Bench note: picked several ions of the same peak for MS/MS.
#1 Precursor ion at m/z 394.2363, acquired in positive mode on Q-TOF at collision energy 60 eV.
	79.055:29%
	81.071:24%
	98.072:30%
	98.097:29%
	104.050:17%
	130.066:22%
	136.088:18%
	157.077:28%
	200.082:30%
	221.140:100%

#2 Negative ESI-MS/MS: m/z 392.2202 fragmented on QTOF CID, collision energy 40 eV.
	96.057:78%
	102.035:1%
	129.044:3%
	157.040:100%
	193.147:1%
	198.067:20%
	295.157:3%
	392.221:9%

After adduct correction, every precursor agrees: 393.2290 from 394.2363 as [M+H]+; 393.2275 from 392.2202 as [M-H]-.
{"formula": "C21H27N7O", "fragments": "from the [M-H]- precursor, 198.067 C11H8N3O-; 96.057 C4H6N3-", "smiles": "Cc1nc(C)n(CC2CCCN(C(=O)Nc3cn(-c4ccccc4)nc3C)C2)n1"}
